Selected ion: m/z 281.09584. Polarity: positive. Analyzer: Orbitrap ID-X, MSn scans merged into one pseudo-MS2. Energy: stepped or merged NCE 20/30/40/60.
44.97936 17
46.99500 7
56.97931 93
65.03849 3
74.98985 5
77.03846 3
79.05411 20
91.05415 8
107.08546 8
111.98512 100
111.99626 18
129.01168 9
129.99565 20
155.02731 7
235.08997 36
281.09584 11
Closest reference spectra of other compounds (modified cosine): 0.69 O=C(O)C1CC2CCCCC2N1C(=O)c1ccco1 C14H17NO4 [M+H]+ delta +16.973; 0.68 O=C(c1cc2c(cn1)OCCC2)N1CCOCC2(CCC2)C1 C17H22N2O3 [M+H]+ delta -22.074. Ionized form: [M+H]+. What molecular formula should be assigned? C13H16N2O3S. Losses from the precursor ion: CH2O2 (formic acid (or H2O + CO)) to 235.08997. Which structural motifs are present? carboxylic acid; amide; pyrrolidine; thiazole. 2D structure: O=C(O)C1CC2CCCCC2N1C(=O)c1cscn1.
